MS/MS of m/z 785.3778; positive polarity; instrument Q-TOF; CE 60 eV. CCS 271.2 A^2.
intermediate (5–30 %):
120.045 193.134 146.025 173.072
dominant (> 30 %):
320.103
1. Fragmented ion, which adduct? [2M+H]+
2. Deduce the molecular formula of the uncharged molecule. C22H24N4O3
3. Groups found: amide; benzene ring
4. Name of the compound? N,N-diethyl-4-[2-(3-methyl-4-oxo-3,4-dihydrophthalazin-1-yl)acetamido]benzamide
5. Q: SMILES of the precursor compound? CCN(CC)C(=O)c1ccc(NC(=O)Cc2nn(C)c(=O)c3ccccc23)cc1
